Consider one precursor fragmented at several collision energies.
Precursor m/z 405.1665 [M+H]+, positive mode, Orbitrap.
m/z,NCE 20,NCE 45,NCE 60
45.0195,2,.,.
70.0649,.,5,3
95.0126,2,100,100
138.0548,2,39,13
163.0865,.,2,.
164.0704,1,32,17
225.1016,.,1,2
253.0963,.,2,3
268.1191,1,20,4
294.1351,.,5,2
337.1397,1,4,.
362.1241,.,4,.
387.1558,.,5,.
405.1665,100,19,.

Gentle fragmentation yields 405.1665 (C21H21N6O3+) as the main ion, while stronger fragmentation makes 95.0126 (C5H3O2+) the main ion.
Q: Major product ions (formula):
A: 268.1191 C14H14N5O+, 164.0704 C9H10NO2+, 138.0548 C7H8NO2+, 95.0126 C5H3O2+
Q: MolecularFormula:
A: C21H20N6O3
Q: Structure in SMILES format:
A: c1ccc(C(=O)N2CCN(c3ncnc4c3cnn4-c3ccc(OC)cc3)CC2)o1
